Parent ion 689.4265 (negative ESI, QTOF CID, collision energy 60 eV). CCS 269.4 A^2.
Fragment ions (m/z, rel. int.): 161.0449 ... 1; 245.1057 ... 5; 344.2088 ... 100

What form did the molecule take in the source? [2M-H]-
Formula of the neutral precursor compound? C18H27N5O2
Best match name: 5-oxo-1-(pentan-3-yl)-N-[4-(pyrrolidin-1-yl)pyrimidin-5-yl]pyrrolidine-3-carboxamide
2D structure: CCC(CC)N1CC(C(=O)Nc2cncnc2N2CCCC2)CC1=O
